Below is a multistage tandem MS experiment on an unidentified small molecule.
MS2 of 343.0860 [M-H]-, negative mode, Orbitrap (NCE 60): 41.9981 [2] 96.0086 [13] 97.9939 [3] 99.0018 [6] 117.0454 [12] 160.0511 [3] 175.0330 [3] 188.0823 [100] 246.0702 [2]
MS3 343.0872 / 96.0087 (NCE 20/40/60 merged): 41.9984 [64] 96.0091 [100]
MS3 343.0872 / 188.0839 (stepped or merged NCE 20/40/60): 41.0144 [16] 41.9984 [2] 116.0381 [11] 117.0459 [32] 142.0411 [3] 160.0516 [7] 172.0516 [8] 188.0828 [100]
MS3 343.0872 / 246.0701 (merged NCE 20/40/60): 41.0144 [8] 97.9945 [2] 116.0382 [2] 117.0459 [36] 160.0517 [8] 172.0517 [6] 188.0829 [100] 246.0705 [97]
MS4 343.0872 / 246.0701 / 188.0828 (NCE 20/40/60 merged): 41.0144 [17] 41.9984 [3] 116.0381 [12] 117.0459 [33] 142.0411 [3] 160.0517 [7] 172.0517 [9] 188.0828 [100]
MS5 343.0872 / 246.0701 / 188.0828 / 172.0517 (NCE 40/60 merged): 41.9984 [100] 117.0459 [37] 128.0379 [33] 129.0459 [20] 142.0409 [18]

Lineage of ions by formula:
C16H15N4O3S-, minus C12H13N3OS gives C4H2NO2-
C16H15N4O3S-, minus C6H5NO2S gives C10H10N3O-
C16H15N4O3S-, minus C4H3NO2 gives C12H12N3OS-, minus C2H2S gives C10H10N3O-, minus CH4 gives C9H6N3O-
Formula	C16H16N4O3S
Smiles	C1C(=O)NC(=O)C1N(CC)C(=O)c1cccc(Nc2nccs2)c1
